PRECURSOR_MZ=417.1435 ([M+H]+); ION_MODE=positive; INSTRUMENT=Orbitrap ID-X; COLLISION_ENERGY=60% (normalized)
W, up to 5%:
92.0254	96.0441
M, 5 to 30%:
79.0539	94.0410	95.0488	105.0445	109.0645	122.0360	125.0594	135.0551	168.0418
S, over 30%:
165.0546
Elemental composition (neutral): C24H20N2O5
Structure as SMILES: COc1ccc(OC)c(C(=O)c2oc3cc(NC(=O)c4ccccn4)ccc3c2C)c1
